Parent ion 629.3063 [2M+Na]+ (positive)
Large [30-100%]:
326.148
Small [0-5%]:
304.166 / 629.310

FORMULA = C16H21N3O3
PRECURSOR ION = C32H42N6NaO6+
FRAGMENTS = 326.148 C16H21N3NaO3+
NAME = N-[3-acetamido-5-(piperidine-1-carbonyl)phenyl]acetamide
SMILES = CC(=O)Nc1cc(NC(C)=O)cc(C(=O)N2CCCCC2)c1
INSTRUMENT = Bruker timsTOF Pro 2
COLLISION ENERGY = 20/40/60 eV combined
CCS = 242.4
